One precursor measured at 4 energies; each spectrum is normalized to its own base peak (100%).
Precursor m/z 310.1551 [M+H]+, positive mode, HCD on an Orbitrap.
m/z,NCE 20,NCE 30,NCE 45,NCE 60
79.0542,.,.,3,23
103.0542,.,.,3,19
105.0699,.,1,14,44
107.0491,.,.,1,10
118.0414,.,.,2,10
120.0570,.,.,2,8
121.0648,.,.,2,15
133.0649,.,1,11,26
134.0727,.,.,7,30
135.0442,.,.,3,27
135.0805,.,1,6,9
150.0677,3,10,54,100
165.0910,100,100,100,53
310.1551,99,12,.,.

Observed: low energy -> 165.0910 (C10H13O2+) base peak; high energy -> 150.0677 (C9H10O2+) base peak.
Formula: C18H19N3O2
Smiles: COc1ccc(CCNc2cnc3ccccc3n2)cc1OC
Name: N-[2-(3,4-dimethoxyphenyl)ethyl]quinoxalin-2-amine
